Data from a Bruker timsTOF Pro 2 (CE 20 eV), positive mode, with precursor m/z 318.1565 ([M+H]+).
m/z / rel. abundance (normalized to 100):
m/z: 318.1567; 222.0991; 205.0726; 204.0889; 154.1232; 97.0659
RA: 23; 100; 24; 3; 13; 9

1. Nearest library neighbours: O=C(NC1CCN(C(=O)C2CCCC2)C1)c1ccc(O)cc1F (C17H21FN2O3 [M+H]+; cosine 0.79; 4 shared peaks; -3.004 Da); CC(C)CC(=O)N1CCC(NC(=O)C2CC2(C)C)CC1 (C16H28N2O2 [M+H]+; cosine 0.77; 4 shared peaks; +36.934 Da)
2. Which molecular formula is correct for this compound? C15H19N5O3
3. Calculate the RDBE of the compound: 9
4. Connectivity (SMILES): O=C(NCCCn1c(-c2ncccn2)noc1=O)C1CCCC1
